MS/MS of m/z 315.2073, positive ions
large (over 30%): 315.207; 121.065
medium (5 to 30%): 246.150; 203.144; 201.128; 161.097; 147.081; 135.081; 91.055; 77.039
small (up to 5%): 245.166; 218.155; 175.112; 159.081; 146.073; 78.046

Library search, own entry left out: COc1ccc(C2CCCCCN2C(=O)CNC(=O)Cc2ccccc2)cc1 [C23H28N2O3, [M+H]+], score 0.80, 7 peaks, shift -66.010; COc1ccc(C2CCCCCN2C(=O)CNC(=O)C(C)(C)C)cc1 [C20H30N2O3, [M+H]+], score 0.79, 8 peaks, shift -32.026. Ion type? [M+H]+. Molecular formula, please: C19H26N2O2. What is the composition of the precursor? C19H27N2O2+. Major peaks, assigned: 246.150 C15H20NO2+; 203.144 C14H19O+; 147.081 C10H11O+; 121.065 C8H9O+; 91.055 C7H7+. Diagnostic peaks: 121.065 = methoxybenzyl, 91.055 = benzyl/tropylium, 77.039 = phenyl. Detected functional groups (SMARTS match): amide, methoxy, nitrile, benzene ring, piperidine. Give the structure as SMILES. C1CN(C(=O)C(C)(C)C#N)CCC1CCc1ccc(OC)cc1. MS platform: Bruker timsTOF Pro 2. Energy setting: 20/40/60 eV combined. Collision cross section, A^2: 183.5.
